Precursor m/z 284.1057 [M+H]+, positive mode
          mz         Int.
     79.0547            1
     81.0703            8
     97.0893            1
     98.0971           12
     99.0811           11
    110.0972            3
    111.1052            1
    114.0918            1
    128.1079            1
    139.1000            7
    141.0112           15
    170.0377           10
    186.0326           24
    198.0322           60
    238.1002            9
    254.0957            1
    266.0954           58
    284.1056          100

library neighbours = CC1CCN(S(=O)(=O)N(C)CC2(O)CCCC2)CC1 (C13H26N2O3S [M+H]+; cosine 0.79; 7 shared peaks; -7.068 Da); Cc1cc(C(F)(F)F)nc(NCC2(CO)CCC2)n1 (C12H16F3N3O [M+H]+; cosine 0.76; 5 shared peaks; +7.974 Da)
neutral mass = 283.0975
candidate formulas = C7H18ClN7OS (+0.8 ppm), C13H10FN7 (+0.9 ppm), C10H11F2N7O (-3.1 ppm), C14H18ClNO3 (+3.2 ppm); 30 CHNOPSFCl formulas within 10 ppm
formula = C14H18ClNO3
fragments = 266.0954 C14H17ClNO2+, 198.0322 C9H9ClNO2+, 186.0326 C8H9ClNO2+
rdbe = 6
smiles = CC1(CO)CCCN1C(=O)COc1ccccc1Cl
instrument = Bruker timsTOF Pro 2
collision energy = 20 eV
